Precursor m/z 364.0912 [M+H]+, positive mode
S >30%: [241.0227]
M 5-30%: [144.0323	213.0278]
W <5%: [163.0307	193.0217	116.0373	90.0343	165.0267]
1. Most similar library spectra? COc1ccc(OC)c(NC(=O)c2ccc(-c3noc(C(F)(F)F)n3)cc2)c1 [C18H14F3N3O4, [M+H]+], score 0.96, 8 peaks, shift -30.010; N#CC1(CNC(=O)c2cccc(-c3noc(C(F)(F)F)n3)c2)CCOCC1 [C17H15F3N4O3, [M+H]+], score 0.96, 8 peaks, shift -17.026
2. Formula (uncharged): C17H12F3N3O3
3. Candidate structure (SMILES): Cc1ccc(O)c(NC(=O)c2ccc(-c3noc(C(F)(F)F)n3)cc2)c1
4. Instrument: Bruker timsTOF Pro 2
5. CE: 40 eV
6. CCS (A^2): 186.6
